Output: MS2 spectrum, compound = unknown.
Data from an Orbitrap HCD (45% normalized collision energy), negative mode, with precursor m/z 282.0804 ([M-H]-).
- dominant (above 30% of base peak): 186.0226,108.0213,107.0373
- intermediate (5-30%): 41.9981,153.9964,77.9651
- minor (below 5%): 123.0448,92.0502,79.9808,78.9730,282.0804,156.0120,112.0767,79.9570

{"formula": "C13H17NO4S", "smiles": "COc1ccccc1S(=O)(=O)NC(=O)C1CC1(C)C"}
